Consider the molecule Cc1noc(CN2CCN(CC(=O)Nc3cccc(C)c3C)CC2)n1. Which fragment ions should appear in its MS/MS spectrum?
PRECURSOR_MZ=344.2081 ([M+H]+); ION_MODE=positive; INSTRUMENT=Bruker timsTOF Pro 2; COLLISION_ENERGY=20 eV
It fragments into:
(98.0840 2) [C5H10N2+] (101.1077 4) [C5H13N2+] (111.0920 7) [C6H11N2+] (160.0762 6) [C10H10NO+] (195.1246 39) [C9H15N4O+] (233.0872 2) (260.1764 100) [C15H22N3O+] (344.2088 68) [C18H26N5O2+]
